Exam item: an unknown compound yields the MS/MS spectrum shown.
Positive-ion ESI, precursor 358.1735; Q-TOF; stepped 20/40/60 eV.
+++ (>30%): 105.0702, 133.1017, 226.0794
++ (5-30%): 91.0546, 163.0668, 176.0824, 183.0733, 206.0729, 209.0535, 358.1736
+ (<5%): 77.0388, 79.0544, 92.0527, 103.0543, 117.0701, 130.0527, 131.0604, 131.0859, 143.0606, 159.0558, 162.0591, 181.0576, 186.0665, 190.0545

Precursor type [M+H]+; M(neutral) = 358.1735 - 1.0073 = 357.1662 Da.
Mass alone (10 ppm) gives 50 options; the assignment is C20H21F2N3O, error +2.7 ppm, RDBE 11.
Interpreting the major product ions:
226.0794 C10H10F2N3O+, loss of C10H12
209.0535 C10H7F2N2O+, loss of C10H15N
206.0729 C10H9FN3O+, loss of C10H13F
183.0733 C9H9F2N2+, loss of C11H13NO
176.0824 C9H10N3O+, loss of C11H12F2
163.0668 C9H8FN2+, loss of C11H14FNO
133.1017 C10H13+, loss of C10H9F2N3O
105.0702 C8H9+, loss of C12H13F2N3O
91.0546 C7H7+, loss of C13H15F2N3O; benzyl/tropylium
Putative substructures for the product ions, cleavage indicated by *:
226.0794 *NC(=O)c1ccc2c(c1)nc(C(F)F)n2C
209.0535 *C(=O)c1ccc2c(c1)nc(C(F)F)n2C
183.0733 *c1ccc2c(c1)nc(C(F)F)n2C
176.0824 *NC(=O)c1ccc2c(c1)nc(*)n2C
Our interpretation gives 2-(difluoromethyl)-N-[1-(4-ethylphenyl)ethyl]-1-methyl-1H-1,3-benzodiazole-5-carboxamide (C20H21F2N3O): CCc1ccc(C(C)NC(=O)c2ccc3c(c2)nc(C(F)F)n3C)cc1
